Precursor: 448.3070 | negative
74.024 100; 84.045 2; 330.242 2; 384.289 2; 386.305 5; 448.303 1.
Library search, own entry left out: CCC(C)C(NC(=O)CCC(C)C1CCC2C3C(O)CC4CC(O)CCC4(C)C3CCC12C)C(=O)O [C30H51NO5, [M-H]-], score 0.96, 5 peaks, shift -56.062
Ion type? [M-H]-
Neutral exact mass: 449.3141
Predicted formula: C26H43NO5
Product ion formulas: 386.305 C25H40NO2-; 74.024 C2H4NO2-
Characteristic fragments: 74.024 = glycinate
Which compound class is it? Bile acids, alcohols and derivatives
NP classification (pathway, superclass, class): Terpenoids; Steroids
Canonical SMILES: C1C(O)CCC2(C)C1CC(O)C1C2CCC2(C)C(C(C)CCC(=O)NCC(=O)O)CCC12
Common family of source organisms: Hominidae
MS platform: Orbitrap ID-X
Energy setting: NCE 60%
